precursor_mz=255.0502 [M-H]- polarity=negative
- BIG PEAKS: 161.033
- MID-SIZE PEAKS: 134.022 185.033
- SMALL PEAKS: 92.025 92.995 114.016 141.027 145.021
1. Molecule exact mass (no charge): 256.0572
2. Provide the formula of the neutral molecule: C10H7F3N4O
3. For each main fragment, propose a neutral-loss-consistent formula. 161.033 C6H4F3N2-; 141.027 C6H3F2N2-
4. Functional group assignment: amide, pyridine, pyrazole, trifluoromethyl
5. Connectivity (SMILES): O=C(Nc1cc(C(F)(F)F)ccn1)c1cc[nH]n1
6. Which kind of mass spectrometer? Bruker timsTOF Pro 2
7. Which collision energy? 40 eV
8. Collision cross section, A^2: 147.9
